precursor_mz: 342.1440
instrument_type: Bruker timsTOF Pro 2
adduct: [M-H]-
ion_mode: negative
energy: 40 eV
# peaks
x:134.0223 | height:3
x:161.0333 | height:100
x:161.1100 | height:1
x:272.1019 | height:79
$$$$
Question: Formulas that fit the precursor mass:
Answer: C12H26ClN3O6 (+0.8 ppm), C16H20F3N3O2 (+1.5 ppm), C15H25ClF3NO2 (-3.8 ppm), C13H27ClFN3O2S (+4.7 ppm); 52 CHNOPSFCl formulas within 10 ppm
Question: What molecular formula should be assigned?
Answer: C16H20F3N3O2
Question: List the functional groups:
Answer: amide, pyridine, piperidine, trifluoromethyl
Question: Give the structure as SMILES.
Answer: CCCC(=O)N1CCCCC1C(=O)Nc1cc(C(F)(F)F)ccn1
